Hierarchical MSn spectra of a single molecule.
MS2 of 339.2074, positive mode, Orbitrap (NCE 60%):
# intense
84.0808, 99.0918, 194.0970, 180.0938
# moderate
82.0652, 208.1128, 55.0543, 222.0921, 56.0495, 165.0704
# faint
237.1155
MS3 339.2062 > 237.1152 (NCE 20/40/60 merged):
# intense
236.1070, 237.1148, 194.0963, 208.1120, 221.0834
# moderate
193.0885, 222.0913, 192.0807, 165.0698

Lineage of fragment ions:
C21H27N2O2+ -(C5H12NO)-> C16H15NO+
Adduct: [M+H]+
Formula: C21H26N2O2
Class: Diphenylmethanes
Smiles: Cc1cccc(C(O)(C(=O)NN2CCCCC2)c2cccc(C)c2)c1
